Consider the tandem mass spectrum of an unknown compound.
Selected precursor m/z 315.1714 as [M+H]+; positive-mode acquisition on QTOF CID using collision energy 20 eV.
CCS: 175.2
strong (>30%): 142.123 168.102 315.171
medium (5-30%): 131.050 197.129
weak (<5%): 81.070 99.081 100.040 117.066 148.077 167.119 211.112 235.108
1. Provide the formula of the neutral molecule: C18H22N2O3
2. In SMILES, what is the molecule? O=C(NCc1coc2ccccc12)N1CCOC2(CCCC2)C1
